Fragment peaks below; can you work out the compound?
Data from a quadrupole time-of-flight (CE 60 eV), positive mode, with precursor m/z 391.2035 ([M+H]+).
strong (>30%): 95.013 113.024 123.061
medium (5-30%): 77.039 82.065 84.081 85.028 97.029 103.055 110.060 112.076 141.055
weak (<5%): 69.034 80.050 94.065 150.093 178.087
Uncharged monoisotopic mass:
390.1955
Formula, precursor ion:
C21H28FN2O4+
Peak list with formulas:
123.061 C8H8F+; 112.076 C6H10NO+; 110.060 C6H8NO+; 103.055 C8H7+; 97.029 C5H5O2+; 95.013 C5H3O2+; 84.081 C5H10N+; 77.039 C6H5+
Calculated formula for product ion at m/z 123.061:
C8H8F+
Name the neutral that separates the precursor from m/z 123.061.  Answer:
C13H20N2O4
Telltale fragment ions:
84.081 = tetrahydropyridinium (piperidine type), 77.039 = phenyl
Based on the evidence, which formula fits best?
C21H27FN2O4
How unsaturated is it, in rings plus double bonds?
9
What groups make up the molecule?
ester, amide, benzene ring, piperidine, aryl fluoride
Top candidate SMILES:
CCOC(=O)C1(C(=O)N2CCC(C(=O)NCc3ccc(C)c(F)c3)CC2)CC1
